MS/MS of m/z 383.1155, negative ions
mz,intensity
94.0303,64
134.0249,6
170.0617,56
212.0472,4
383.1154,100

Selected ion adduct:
[M-H]-
Anyone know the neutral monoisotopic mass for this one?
384.1222
So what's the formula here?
C22H16N4O3
Annotated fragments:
170.0617 C11H8NO-; 134.0249 C7H4NO2-; 94.0303 C5H4NO-
Any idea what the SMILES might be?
c1cc(NC(=O)c2ccc(Oc3ccncc3)cc2)ccc1Oc1ncccn1
Instrument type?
Bruker timsTOF Pro 2
Collision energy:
20/40/60 eV combined
Collision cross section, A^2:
207.6
